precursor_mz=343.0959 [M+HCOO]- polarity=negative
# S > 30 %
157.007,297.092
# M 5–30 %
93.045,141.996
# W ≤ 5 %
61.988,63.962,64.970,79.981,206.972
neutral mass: 298.0987
candidate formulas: C14H19FN2S2 (+1.1 ppm), C17H10N6 (+3.4 ppm), C13H18N2O4S (-3.5 ppm); 21 CHNOPSFCl formulas within 5 ppm
formula: C13H18N2O4S
neutral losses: CH2O2 (formic acid from the adduct) to 297.092
name: (1r,4r)-4-[(pyridine-3-sulfonamido)methyl]cyclohexane-1-carboxylic acid
smiles: O=C(O)C1CCC(CNS(=O)(=O)c2cccnc2)CC1
instrument: Orbitrap ID-X
collision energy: NCE 15/20/60 merged
